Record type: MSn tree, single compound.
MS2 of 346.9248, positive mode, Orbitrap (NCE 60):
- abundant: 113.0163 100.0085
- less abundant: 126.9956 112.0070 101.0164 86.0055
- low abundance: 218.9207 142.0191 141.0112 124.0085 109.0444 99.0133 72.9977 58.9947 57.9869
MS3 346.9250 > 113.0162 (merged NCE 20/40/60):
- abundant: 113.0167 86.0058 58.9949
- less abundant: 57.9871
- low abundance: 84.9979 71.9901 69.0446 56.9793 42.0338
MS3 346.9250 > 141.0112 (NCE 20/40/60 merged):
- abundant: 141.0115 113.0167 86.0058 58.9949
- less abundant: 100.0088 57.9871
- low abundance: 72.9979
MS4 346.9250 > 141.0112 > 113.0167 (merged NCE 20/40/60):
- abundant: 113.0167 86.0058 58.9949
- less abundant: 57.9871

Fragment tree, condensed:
C11H9BrClN2O2S+ -(C7H4BrClO2)-> C4H5N2S+
C11H9BrClN2O2S+ -(C6H4BrClO)-> C5H5N2OS+ -(CO)-> C4H5N2S+
1. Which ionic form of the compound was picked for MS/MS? [M+H]+
2. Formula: C11H8BrClN2O2S
3. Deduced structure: c1c(Cl)ccc(OCC(=O)Nc2nccs2)c1Br
